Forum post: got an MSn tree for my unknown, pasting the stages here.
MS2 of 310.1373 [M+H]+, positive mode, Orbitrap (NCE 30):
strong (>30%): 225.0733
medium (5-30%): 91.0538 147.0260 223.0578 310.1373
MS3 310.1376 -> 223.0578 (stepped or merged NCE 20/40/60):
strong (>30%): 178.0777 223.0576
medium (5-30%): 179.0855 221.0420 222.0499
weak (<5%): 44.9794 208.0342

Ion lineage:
C18H20N3S+ -(C3H9N3)-> C15H11S+
{"formula": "C18H19N3S", "smiles": "c1ccc2c(c1)CSc1ccccc1C2CNC1=NCCN1"}
